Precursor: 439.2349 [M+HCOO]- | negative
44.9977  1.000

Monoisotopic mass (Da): 394.2369
Elemental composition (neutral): C23H30N4O2
Assign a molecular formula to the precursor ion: C24H31N4O4-
Can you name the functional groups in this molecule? amide; tertiary amine; urea; benzene ring; piperazine
What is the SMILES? Cc1cc(C)c(CNC(=O)N2CCN(C(C(N)=O)c3ccccc3)CC2)c(C)c1
Instrument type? Orbitrap ID-X
Which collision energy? 15% (normalized)
